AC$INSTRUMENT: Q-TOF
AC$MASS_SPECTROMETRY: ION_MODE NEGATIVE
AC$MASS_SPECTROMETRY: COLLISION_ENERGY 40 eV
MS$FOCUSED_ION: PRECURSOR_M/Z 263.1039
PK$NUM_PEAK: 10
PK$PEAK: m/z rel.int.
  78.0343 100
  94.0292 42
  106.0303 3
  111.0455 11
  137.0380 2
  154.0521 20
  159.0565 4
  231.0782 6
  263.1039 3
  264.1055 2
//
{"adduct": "[M-H]-", "precursor_ion": "C13H15N2O4-", "neutral_losses": "CH4O (methanol) to 231.0782", "formula": "C13H16N2O4", "rdbe": "7", "groups": "carboxylic acid; amide; methoxy; pyridine", "smiles": "COc1ncccc1C(=O)NC1CCC(C(=O)O)C1"}
